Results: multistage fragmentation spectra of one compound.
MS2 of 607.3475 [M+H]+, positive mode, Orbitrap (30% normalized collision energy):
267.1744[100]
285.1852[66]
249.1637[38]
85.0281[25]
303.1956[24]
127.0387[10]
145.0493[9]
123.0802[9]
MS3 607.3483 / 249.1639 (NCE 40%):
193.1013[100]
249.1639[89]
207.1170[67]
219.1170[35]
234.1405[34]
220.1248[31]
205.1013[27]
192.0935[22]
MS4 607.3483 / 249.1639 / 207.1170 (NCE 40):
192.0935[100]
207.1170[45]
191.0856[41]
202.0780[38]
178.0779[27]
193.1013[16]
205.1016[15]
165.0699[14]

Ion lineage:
C33H51O10+, minus C14H30O10 gives C19H21+, minus C3H6 gives C16H15+
Proposed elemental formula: C33H50O10. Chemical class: Lipids and lipid-like molecules > Steroids and steroid derivatives > Steroidal glycosides. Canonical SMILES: C=C(CCC1=C(C)C2C(CC3C4CC=C5CC(O)CC(O)C5(C)C4C(O)CC32C)O1)COC1OC(CO)C(O)C(O)C1O. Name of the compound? (1beta,3beta,9xi,11alpha,14xi)-1,3,11-Trihydroxyfurosta-5,20(22),25-trien-27-yl beta-D-glucopyranoside. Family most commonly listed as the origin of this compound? Ranunculaceae.
